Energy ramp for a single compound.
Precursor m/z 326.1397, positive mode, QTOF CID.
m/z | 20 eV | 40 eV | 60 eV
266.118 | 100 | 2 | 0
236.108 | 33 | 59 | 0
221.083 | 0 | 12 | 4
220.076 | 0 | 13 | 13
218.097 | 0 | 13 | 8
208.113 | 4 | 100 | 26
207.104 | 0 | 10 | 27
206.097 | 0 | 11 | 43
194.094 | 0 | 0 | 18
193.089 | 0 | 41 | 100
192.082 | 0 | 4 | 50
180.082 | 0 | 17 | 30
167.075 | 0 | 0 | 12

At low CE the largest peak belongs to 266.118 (C17H16NO2+); by high CE, 193.089 (C14H11N+) is largest.
adduct: [M+H]+
formula: C19H19NO4
smiles: COCC(=O)OCC(=O)N1c2ccccc2CCc2ccccc21
